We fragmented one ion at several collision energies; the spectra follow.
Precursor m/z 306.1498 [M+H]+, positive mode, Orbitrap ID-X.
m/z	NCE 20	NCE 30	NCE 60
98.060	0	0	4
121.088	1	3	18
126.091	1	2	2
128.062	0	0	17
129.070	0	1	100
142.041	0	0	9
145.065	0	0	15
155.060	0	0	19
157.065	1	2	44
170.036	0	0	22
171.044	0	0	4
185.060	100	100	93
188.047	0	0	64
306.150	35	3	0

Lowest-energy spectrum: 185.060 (C12H9O2+) on top. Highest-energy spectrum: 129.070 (C10H9+) on top.
Propose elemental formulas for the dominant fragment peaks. 185.060 C12H9O2+, 170.036 C11H6O2+, 157.065 C11H9O+, 145.065 C10H9O+, 129.070 C10H9+, 128.062 C10H8+, 121.088 C8H11N+
Which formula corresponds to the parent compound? C20H19NO2
SMILES: COc1c(C(=O)Nc2ccc(C)cc2C)ccc2ccccc12
Proper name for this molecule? N-(2,4-dimethylphenyl)-1-methoxy-2-naphthamide
